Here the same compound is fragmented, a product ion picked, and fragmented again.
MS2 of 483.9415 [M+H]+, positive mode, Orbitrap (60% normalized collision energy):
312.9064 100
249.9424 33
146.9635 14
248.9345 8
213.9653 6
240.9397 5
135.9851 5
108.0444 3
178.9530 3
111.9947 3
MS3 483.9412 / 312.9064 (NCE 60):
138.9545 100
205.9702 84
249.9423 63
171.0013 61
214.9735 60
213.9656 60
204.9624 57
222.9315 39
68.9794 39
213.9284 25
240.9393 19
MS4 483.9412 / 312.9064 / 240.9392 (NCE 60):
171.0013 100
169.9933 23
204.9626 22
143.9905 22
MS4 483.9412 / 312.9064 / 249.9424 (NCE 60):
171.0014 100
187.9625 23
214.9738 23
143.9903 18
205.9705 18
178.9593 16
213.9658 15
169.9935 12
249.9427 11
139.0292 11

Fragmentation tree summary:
C18H12Cl2N3O3S3+, minus C7H9NO2S gives C11H3Cl2N2OS2+, minus CClO gives C10H3ClN2S2+
Formula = C18H11Cl2N3O3S3
Smiles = N#Cc1cc(C(=O)Nc2ccc(S(C)(=O)=O)cc2)sc1Sc1c(Cl)cncc1Cl
